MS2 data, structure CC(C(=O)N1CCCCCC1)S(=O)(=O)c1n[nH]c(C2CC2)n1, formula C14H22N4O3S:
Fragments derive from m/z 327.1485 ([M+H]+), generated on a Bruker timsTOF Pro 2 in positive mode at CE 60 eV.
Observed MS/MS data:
strong (>30%): 84.081 [C5H10N+] 98.097 [C6H12N+] 100.112 [C6H14N+]
medium (5-30%): 70.066 [C4H8N+] 110.072 [C5H8N3+] 126.128 [C8H16N+] 140.107 [C8H14NO+] 172.018
Collision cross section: 176.3
